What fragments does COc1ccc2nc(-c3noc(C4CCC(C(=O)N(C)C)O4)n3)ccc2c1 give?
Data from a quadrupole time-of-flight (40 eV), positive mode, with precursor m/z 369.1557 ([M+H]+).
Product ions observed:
strong (over 30%): [114.0916, 200.0819]
medium (5 to 30%): [69.0341, 72.0448, 142.0865, 158.0602]
weak (up to 5%): [71.0497, 97.0289, 185.0709, 296.1034]
Ion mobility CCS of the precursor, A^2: 181.1
